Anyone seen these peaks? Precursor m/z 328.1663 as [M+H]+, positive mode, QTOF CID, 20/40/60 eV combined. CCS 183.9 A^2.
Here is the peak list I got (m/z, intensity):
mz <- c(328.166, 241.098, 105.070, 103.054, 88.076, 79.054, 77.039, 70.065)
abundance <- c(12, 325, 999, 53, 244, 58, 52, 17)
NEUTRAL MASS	327.1583
PRECURSOR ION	C18H22N3O3+
FRAGMENTS	241.098 C14H13N2O2+; 105.070 C8H9+; 88.076 C4H10NO+
DIAGNOSTIC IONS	77.039 = phenyl
FORMULA	C18H21N3O3
RDBE	10
GROUPS	alcohol; urea; benzene ring; pyridine; pyrrolidine
SMILES	Cc1ccc(Cn2cccc(NC(=O)N3CCC(O)C3)c2=O)cc1
